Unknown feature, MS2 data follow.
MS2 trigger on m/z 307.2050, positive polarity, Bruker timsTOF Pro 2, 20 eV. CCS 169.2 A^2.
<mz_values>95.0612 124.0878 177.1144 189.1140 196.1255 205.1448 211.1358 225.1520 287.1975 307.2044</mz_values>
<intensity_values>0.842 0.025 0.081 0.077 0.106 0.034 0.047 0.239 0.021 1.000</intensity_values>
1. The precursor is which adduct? [M+H]+
2. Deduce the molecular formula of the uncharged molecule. C15H23FN6
3. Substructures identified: secondary amine, tertiary amine, pyrrolidine, imidazole
4. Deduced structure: Cn1cncc1CNCC1CC(F)CN1Cc1nccn1C
